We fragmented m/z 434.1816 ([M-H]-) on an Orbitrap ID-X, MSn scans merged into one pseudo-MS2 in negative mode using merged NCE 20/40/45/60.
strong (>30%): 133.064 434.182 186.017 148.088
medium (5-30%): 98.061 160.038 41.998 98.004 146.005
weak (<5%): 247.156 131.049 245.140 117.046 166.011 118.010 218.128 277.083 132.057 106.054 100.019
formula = C21H24F3N5O2
smiles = Cn1c(CNC(=O)C2CCC2)nc2c1CN(C(=O)Nc1ccc(C(F)(F)F)cc1)CC2
